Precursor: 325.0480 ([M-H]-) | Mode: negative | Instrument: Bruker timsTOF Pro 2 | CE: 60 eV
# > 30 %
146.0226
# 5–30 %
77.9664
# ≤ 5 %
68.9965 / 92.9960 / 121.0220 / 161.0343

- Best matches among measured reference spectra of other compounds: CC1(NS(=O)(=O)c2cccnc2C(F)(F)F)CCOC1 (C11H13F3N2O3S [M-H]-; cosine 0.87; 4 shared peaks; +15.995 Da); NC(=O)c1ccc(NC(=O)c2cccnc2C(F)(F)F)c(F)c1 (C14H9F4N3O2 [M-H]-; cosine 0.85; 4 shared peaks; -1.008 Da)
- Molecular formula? C11H13F3N2O4S
- In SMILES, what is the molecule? CC(C)C(NS(=O)(=O)c1cccnc1C(F)(F)F)C(=O)O
